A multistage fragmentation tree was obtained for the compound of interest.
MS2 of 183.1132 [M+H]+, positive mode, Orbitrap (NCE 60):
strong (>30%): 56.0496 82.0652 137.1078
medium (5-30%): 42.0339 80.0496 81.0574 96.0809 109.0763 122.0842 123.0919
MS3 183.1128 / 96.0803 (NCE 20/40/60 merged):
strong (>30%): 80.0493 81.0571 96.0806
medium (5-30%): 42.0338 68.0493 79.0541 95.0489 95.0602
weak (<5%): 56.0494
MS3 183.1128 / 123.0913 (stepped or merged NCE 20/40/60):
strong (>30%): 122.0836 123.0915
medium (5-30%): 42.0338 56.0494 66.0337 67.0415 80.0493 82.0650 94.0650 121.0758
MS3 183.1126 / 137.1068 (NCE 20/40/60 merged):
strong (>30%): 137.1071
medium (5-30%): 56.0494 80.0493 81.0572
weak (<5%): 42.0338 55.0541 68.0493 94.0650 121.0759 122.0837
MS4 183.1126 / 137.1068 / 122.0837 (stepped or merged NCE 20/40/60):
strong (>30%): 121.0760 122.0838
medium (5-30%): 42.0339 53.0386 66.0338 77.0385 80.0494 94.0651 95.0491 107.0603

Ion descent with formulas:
C9H15N2O2+, minus C2H4O2 gives C7H11N2+
C9H15N2O2+, minus CH2O2 gives C8H13N2+, minus CH3 gives C7H10N2+
Question: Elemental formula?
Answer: C9H14N2O2
Question: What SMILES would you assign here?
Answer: Cc1nn(C)c(C)c1C(C)C(=O)O
